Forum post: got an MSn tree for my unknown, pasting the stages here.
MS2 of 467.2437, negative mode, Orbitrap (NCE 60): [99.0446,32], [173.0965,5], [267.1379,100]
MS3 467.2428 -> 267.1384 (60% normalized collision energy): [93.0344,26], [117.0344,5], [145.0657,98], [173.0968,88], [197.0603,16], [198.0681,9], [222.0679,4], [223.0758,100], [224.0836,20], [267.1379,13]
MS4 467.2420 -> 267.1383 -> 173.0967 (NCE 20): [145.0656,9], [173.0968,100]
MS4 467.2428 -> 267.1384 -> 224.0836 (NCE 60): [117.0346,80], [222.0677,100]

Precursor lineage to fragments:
C28H35O6- -(C10H16O4)-> C18H19O2- -(C6H6O)-> C12H13O-
C28H35O6- -(C10H16O4)-> C18H19O2- -(C3H7)-> C15H12O2-
1. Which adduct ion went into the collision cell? [M-H]-
2. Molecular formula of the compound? C28H36O6
3. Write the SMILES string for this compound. CCC(C)(Oc1ccc(C2(c3ccc(OC(C)(CC)C(=O)O)cc3)CCCCC2)cc1)C(=O)O
4. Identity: clinofibrate
